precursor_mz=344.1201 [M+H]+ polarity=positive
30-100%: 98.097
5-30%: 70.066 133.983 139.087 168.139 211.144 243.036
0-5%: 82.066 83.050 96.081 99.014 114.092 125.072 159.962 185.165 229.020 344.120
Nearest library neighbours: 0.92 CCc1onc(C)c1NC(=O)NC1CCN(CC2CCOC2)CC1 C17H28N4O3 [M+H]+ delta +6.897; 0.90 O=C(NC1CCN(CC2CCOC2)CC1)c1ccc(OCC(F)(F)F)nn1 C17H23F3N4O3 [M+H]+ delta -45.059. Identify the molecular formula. C15H22ClN3O2S. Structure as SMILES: O=C(Nc1ccsc1Cl)NC1CCN(CC2CCOC2)CC1. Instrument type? Bruker timsTOF Pro 2. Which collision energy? 40 eV. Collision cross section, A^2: 181.1.
